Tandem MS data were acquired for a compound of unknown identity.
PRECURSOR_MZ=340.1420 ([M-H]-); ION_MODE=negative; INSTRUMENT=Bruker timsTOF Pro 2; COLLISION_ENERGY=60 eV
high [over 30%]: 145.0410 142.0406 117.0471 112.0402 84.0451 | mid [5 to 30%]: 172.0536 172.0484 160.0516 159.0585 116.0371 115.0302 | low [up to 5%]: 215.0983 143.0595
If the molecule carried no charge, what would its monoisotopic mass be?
341.1488
Assign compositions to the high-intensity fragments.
172.0536 C9H6N3O-, 160.0516 C8H6N3O-, 145.0410 C8H5N2O-, 142.0406 C8H4N3-, 117.0471 C7H5N2-, 115.0302 C7H3N2-, 112.0402 C5H6NO2-, 84.0451 C4H6NO-
Label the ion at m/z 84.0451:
C4H6NO-
Provide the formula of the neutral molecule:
C17H19N5O3
Rings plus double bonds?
11
Deduced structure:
c12cccnc1c(C(=O)N1CC(N3CC(C(=O)NC)CC3=O)C1)c[nH]2
